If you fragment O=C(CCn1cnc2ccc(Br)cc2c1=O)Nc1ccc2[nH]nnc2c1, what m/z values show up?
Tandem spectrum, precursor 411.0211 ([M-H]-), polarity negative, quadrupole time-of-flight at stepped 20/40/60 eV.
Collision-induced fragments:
strong (>30%): 411.0217 [C17H12BrN6O2-] 222.9519 [C8H4BrN2O-]
medium (5-30%): 78.9196 [Br-] 187.0624 [C9H7N4O-] 143.0247 [C8H3N2O-]
weak (<5%): 133.0523 [C6H5N4-] 159.0312 [C7H3N4O-] 132.0440 276.9614 [C11H6BrN2O2-]
